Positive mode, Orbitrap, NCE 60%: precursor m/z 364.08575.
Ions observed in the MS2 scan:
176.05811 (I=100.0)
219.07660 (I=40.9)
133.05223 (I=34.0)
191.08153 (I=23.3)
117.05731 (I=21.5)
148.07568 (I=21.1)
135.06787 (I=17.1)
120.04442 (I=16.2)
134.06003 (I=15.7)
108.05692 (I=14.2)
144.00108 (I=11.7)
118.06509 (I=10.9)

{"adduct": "[M+H]+", "formula": "C17H15ClFN3O3", "smiles": "COc1ccc(C(=O)Nc2cccc(F)c2Cl)cc1N1CCNC1=O"}
